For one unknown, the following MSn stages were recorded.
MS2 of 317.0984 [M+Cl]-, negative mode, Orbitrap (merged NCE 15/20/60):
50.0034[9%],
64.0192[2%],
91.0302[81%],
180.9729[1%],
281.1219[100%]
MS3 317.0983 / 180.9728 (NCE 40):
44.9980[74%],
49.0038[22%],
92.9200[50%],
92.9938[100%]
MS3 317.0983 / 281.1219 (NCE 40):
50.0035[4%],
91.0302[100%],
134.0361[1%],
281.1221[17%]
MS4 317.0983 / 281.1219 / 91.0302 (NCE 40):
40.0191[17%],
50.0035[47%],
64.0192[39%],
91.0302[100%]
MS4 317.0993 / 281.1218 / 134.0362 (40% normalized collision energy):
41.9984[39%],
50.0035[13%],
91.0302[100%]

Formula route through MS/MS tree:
C13H16ClF2N4O-, minus ClH gives C13H15F2N4O-, minus C8H12F2N2O gives C5H3N2-
C13H16ClF2N4O-, minus ClH gives C13H15F2N4O-, minus C7H11F2N gives C6H4N3O-
1. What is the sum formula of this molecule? C13H16F2N4O
2. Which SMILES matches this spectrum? N#Cc1ccc(C(=O)NC2CCN(CC(F)F)CC2)[nH]1
